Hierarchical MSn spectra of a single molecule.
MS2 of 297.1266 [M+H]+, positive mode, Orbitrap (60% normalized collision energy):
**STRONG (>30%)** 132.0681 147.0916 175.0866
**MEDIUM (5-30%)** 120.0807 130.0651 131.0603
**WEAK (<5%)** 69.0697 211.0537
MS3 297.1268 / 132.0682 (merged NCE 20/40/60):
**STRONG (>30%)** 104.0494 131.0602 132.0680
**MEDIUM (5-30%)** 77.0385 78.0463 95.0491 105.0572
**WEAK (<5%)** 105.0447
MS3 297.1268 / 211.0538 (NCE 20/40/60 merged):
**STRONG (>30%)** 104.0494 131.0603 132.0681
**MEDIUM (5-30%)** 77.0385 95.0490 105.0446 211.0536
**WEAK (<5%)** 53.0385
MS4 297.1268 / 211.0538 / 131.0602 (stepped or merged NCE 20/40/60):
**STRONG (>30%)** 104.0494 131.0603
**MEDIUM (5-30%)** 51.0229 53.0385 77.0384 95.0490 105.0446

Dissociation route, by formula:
C14H21N2O3S+, minus C6H13O3S gives C8H8N2+
C14H21N2O3S+, minus C5H10O gives C9H11N2O2S+, minus CH4O2S gives C8H7N2+
1. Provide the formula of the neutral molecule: C14H20N2O3S
2. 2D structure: Cc1cccc(C2=NC(C(C)C)CO2)c1NS(C)(=O)=O
